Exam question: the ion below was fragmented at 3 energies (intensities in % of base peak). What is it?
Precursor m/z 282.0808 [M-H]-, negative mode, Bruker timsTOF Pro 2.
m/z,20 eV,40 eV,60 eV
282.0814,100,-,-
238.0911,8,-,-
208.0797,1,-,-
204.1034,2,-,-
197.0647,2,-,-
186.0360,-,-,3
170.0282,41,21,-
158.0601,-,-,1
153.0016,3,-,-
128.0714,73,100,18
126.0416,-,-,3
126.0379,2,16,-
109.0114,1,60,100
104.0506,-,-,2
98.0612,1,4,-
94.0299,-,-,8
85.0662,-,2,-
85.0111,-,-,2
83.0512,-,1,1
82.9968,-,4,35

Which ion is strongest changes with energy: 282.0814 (C13H16NO4S-) at the low end, 109.0114 (C6H5S-) at the high end.
fragments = 170.0282 C7H8NO2S-; 128.0714 C6H10NO2-; 126.0379 C6H8NS-; 109.0114 C6H5S-; 82.9968 C4H3S-
formula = C13H17NO4S
smiles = O=C(O)CC(NC(=O)CC1CCCO1)c1cccs1
